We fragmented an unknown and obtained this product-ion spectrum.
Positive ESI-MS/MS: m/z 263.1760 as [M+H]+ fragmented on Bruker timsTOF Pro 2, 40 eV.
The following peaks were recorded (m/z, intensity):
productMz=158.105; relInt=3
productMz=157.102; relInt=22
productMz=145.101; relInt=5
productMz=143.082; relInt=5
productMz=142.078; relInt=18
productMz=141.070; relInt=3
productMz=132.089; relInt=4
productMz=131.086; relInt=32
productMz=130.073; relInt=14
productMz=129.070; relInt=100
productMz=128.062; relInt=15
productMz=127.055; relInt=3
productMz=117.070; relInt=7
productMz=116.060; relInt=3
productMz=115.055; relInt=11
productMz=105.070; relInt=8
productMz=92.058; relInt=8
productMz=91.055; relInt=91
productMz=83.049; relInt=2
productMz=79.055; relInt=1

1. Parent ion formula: C15H23N2O2+
2. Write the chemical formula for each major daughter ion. 131.086 C10H11+; 129.070 C10H9+; 91.055 C7H7+
3. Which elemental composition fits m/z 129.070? C10H9+
4. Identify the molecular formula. C15H22N2O2
5. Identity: (2R)-2-amino-N-[(4-phenyloxan-4-yl)methyl]propanamide
6. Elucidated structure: CC(N)C(=O)NCC1(c2ccccc2)CCOCC1
